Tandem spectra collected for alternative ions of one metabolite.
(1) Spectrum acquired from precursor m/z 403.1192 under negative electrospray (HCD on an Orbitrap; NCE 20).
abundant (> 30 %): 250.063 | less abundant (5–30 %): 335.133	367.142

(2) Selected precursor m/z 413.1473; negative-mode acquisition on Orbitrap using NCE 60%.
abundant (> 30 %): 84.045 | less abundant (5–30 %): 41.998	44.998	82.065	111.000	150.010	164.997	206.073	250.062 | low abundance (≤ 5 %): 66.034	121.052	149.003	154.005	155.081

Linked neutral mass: 368.1498 from 403.1192 as [M+Cl]-; 368.1491 from 413.1473 as [M+HCOO]-
Identify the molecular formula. C18H25ClN2O4. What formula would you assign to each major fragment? from the [M+HCOO]- precursor, 250.062 C13H13ClNO2-, 206.073 C12H13ClN-, 150.010 C8H5ClN-, 84.045 C4H6NO-, 41.998 CNO-. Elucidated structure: COC(=O)CCCNC(=O)C(CC(C)C)NC(=O)c1ccc(Cl)cc1.
